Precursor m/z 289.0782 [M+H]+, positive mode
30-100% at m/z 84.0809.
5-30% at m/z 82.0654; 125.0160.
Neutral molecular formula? C12H17ClN2O2S
In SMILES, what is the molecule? Cc1cc(Cl)ccc1S(=O)(=O)NC1CCNCC1
So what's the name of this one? 4-chloro-2-methyl-N-(piperidin-4-yl)benzene-1-sulfonamide
Instrument: Bruker timsTOF Pro 2
Energy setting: 40 eV
CCS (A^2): 165.5
